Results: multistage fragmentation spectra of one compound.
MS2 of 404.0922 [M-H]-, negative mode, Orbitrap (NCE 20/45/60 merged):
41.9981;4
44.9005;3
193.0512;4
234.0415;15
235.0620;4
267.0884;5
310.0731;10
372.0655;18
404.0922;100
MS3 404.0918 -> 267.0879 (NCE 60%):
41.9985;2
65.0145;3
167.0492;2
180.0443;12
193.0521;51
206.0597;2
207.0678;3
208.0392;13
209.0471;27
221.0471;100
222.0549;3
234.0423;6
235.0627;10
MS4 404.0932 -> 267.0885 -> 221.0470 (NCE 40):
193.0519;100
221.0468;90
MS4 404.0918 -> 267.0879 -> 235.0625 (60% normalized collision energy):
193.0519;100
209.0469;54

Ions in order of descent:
C21H15ClN5O2- -(C7H4ClN)-> C14H11N4O2- -(C2H6O)-> C12H5N4O-
C21H15ClN5O2- -(C7H4ClN)-> C14H11N4O2- -(CH4O)-> C13H7N4O-
FORMULA	C21H16ClN5O2
SMILES	COCCn1c(NC(=O)c2ccccc2Cl)c(C#N)c2nc3ccccc3nc21
